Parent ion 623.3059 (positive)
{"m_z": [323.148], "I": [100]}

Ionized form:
[2M+Na]+
Neutral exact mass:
300.1586
Which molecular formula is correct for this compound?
C16H20N4O2
Proposed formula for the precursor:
C32H40N8NaO4+
Interpreted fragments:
323.148 C16H20N4NaO2+
MS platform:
Bruker timsTOF Pro 2
Which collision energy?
20/40/60 eV combined
CCS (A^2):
261.3
